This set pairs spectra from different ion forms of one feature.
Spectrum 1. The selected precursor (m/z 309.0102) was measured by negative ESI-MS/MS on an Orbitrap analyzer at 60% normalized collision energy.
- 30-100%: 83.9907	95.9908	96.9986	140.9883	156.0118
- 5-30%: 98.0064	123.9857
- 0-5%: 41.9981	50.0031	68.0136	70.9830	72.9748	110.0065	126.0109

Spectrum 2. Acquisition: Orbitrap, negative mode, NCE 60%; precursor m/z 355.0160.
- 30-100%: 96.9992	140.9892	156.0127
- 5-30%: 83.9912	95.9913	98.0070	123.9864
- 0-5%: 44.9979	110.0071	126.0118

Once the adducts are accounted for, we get 310.0175 from 309.0102 as [M-H]-; 310.0178 from 355.0160 as [M+HCOO]-.
- What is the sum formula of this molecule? C13H11ClN2O3S
- Which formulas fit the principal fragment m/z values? from the [M-H]- precursor, 156.0118 C6H6NO2S-, 123.9857 C5H2NOS-, 98.0064 C4H4NS-, 96.9986 C4H3NS-, 95.9908 C4H2NS-
- Structure, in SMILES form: COC(=O)c1sccc1NC(=O)Nc1ccc(Cl)cc1
